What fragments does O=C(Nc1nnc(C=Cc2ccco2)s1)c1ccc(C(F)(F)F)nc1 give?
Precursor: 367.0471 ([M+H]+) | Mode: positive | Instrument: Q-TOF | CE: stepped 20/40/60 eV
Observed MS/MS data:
intense (> 30 %): m/z 146.022	174.017	367.048
moderate (5–30 %): m/z 96.025	120.045	126.016	339.053
faint (≤ 5 %): m/z 92.050	119.037	149.017	195.023
CCS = 185.9
